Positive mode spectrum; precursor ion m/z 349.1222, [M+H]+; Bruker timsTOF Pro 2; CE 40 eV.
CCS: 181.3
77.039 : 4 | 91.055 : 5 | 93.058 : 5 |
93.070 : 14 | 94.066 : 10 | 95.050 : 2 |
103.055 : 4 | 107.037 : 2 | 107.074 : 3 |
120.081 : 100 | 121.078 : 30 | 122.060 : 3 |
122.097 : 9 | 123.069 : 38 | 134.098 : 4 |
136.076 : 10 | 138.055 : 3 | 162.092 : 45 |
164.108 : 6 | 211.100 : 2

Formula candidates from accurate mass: C17H17F5O2 (+0.2 ppm), C17H20N2O4S (+1.6 ppm), C12H20F4N2O3S (+5.3 ppm), C11H20ClF3N4O3 (-7.7 ppm); 93 CHNOPSFCl formulas within 10 ppm. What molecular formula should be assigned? C17H20N2O4S. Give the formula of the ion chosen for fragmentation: C17H21N2O4S+. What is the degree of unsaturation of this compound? 9. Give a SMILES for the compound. COc1cccc(NS(=O)(=O)c2c(C)cc(NC(C)=O)cc2C)c1.
